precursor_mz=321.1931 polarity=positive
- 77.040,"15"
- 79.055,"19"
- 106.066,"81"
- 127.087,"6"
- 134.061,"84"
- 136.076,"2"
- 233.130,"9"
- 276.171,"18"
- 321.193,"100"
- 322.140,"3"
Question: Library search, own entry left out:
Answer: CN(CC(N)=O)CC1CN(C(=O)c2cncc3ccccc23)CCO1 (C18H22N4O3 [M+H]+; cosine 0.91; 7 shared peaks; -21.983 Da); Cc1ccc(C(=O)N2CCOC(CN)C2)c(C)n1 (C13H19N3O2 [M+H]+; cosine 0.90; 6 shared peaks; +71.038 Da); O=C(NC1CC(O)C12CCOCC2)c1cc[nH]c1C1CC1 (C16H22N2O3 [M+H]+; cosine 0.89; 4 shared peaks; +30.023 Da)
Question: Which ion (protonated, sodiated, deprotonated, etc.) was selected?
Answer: [M+H]+
Question: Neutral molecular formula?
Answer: C16H24N4O3
Question: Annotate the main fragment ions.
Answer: 276.171 C15H22N3O2+; 233.130 C13H17N2O2+; 134.061 C8H8NO+; 127.087 C6H11N2O+; 106.066 C7H8N+; 77.040 C6H5+
Question: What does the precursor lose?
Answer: CH3NO (formamide (or NH3 + CO)) to 276.171
Question: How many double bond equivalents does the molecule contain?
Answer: 7
Question: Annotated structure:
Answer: Cc1ccc(C(=O)N2CCOC(CN(C)CC(N)=O)C2)c(C)n1
Question: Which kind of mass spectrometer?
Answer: Bruker timsTOF Pro 2
Question: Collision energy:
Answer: stepped 20/40/60 eV
